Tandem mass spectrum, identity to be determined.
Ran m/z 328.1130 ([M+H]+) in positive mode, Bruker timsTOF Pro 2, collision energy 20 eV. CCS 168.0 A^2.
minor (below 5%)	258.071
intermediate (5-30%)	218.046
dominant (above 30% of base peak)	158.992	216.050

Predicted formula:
C14H18FN3O3S
Give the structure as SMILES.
c1(CN(CC)S(=O)(=O)c2ccccc2F)noc(CCC)n1
